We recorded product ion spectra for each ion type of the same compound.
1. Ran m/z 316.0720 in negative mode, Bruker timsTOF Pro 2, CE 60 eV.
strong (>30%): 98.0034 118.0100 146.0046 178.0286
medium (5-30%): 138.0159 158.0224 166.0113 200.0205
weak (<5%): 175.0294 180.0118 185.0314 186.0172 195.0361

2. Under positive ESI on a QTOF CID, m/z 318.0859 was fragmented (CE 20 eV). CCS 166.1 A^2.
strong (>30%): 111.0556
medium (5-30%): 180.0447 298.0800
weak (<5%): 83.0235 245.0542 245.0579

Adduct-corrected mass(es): 317.0793 from 316.0720 as [M-H]-; 317.0786 from 318.0859 as [M+H]+.
Neutral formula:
C13H11F4N3O2
Which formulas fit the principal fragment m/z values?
from the [M+H]+ precursor, 298.0800 C13H11F3N3O2+, 111.0556 C5H7N2O+
Any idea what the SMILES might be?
CN(CCC#N)C(=O)C(=O)Nc1cc(C(F)(F)F)ccc1F
